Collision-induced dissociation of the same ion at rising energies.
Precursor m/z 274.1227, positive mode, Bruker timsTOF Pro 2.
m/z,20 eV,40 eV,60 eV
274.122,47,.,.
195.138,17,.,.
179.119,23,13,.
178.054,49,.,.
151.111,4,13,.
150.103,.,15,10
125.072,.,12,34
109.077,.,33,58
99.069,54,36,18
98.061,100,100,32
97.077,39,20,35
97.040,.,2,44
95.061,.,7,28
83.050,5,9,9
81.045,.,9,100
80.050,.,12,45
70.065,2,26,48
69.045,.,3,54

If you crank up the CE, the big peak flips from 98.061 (C5H8NO+) to 81.045 (C4H5N2+).
Q: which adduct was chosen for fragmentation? [M+H]+. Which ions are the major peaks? 195.138 C10H17N3O+, 179.119 C10H15N2O+, 178.054 C6H12NO3S+, 150.103 C8H12N3+, 125.072 C6H9N2O+, 109.077 C6H9N2+, 99.069 C5H9NO+, 98.061 C5H8NO+. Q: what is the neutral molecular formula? C11H19N3O3S. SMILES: CCn1cc(C2OCCCC2NS(C)(=O)=O)cn1.
